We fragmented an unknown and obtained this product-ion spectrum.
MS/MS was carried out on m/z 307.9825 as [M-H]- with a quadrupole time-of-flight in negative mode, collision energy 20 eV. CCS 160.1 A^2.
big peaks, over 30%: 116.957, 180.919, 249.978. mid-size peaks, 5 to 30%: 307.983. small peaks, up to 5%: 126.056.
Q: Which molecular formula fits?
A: C10H12ClNO4S2
Q: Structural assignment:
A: O=C(O)CN(C1CCC1)S(=O)(=O)c1sccc1Cl
Q: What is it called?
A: 2-(N-cyclobutyl-3-chlorothiophene-2-sulfonamido)acetic acid
